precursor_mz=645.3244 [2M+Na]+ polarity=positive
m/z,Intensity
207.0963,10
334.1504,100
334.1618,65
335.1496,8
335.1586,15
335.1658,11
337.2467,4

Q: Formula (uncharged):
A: C15H25N3O2S
Q: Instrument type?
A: Bruker timsTOF Pro 2
Q: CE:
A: 60 eV
Q: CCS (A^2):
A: 263.4
